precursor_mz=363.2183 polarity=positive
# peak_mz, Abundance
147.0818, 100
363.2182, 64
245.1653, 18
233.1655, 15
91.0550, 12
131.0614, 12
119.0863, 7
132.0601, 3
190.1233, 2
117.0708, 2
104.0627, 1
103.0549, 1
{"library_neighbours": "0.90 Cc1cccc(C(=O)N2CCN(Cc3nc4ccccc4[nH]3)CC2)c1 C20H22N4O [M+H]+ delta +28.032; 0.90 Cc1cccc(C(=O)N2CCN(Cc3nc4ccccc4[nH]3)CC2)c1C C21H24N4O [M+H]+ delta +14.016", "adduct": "[M+H]+", "candidate_formulas": "C22H26N4O (+1.0 ppm), C12H27FN10S (-4.0 ppm), C21H31ClN2O (-4.1 ppm), C15H31N4O4P (+7.5 ppm), C16H30F4O4 (+8.3 ppm); 38 CHNOPSFCl formulas within 10 ppm", "formula": "C22H26N4O", "precursor_ion": "C22H27N4O+", "fragments": "245.1653 C15H21N2O+, 233.1655 C14H21N2O+, 147.0818 C10H11O+, 131.0614 C8H7N2+, 119.0863 C9H11+, 91.0550 C7H7+", "smiles": "CC(C)c1ccc(C(=O)N2CCN(Cc3nc4ccccc4[nH]3)CC2)cc1", "name": "2-({4-[4-(propan-2-yl)benzoyl]piperazin-1-yl}methyl)-1H-1,3-benzodiazole", "instrument": "Bruker timsTOF Pro 2", "collision_energy": "stepped 20/40/60 eV", "ccs": "194.9"}
